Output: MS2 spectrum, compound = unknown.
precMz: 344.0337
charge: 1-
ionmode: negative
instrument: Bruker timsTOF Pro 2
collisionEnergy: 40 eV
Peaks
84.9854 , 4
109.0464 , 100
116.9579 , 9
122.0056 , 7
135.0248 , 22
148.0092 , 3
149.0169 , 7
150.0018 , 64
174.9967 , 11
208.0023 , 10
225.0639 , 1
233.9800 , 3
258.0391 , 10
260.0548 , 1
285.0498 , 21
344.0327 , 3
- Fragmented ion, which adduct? [M-H]-
- What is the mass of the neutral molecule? 345.0406
- Assigned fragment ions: 150.0018 C7H4NOS-; 135.0248 C8H4FO-; 109.0464 C7H6F-
- Fragment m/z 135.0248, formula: C8H4FO-
- The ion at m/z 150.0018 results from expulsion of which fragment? C9H7FN2S
- Molecular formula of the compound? C16H12FN3OS2
- Annotation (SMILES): O=C(Cc1ccc(F)cc1)Nc1ccc(Sc2nncs2)cc1
